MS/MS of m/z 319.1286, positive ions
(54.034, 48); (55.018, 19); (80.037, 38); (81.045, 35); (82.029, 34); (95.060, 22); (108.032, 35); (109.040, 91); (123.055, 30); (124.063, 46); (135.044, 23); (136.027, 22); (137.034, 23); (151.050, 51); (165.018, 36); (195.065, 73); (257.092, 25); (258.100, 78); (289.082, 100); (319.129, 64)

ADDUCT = [M+H]+
FORMULA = C16H18N2O5
FRAGMENTS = 289.082 C14H13N2O5+; 258.100 C14H14N2O3+; 195.065 C10H11O4+; 151.050 C7H7N2O2+; 124.063 C6H8N2O+; 109.040 C5H5N2O+; 108.032 C5H4N2O+; 80.037 C4H4N2+
GROUPS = amide, methoxy, benzene ring, pyridine
SMILES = COc1ccc(NC(=O)c2cc(OC)c(OC)c(OC)c2)cn1
INSTRUMENT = Orbitrap ID-X, MSn scans merged into one pseudo-MS2
COLLISION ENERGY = stepped or merged NCE 20/40/45/60
